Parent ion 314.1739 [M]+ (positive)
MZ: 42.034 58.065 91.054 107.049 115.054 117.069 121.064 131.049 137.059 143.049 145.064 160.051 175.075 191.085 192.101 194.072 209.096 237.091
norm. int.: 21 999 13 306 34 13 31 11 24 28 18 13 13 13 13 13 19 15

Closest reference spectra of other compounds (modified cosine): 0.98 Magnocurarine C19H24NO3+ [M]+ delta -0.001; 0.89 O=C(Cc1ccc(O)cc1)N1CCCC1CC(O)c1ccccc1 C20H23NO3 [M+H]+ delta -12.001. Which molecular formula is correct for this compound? C19H24NO3+. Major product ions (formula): 115.054 C9H7+; 107.049 C7H7O+; 58.065 C3H8N+. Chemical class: Organoheterocyclic compounds / Isoquinolines and derivatives. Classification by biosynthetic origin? Alkaloids; Tyrosine alkaloids. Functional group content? phenol, methoxy, quaternary ammonium, benzene ring. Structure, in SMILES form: COc1cc2c(cc1O)CC[N+](C)(C)C2Cc1ccc(O)cc1. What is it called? Lotusine. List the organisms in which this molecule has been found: Nelumbo nucifera, Magnolia officinalis. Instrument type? Orbitrap ID-X. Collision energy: NCE 60%.
